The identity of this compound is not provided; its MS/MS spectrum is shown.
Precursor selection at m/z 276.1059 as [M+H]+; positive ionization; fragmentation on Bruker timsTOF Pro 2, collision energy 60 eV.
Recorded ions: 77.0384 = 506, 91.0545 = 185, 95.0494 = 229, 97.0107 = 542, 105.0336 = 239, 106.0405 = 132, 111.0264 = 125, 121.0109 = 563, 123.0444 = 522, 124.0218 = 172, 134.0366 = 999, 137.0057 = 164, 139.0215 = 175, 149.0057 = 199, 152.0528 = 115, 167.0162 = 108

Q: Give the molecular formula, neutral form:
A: C15H17NO2S
Q: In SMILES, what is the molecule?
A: Oc1ccc(-c2csc(C3CCCCC3)n2)c(O)c1
